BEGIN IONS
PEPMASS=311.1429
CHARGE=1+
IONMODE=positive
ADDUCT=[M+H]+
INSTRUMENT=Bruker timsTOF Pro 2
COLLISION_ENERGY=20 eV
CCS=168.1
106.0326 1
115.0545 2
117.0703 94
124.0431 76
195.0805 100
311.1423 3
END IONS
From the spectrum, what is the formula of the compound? C15H22N2O3S. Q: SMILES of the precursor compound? O=C(N)CCS(=O)(=O)CCN(C)C1CCc2ccccc21.
